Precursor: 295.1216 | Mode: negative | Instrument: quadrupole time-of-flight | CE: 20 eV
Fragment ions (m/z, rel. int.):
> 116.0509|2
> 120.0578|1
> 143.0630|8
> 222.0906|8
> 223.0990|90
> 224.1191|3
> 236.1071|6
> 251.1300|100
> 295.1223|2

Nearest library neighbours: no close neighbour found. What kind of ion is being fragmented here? [M-H]-. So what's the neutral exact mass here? 296.1273. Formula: C16H16N4O2. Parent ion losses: CO2 (carbon dioxide) to 251.1300. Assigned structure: CCn1ncc(-c2nn(-c3ccccc3)cc2C(=O)O)c1C.
